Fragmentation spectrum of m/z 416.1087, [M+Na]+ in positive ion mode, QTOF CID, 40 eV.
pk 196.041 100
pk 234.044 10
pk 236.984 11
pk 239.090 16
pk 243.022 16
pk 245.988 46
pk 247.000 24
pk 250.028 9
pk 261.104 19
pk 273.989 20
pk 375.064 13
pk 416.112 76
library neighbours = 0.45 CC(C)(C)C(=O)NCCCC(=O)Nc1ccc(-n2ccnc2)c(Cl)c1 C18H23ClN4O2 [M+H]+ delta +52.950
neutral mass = 393.1181
formula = C18H23N3O3S2
fragments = 247.000 C11H7N2OS2+, 196.041 C7H11NNaO2S+
groups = amide, thioether, thiophene, pyrimidine
smiles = Cc1c(C)sc2nc(SCC(=O)NCC3CCCO3)n(CC=C)c(=O)c12
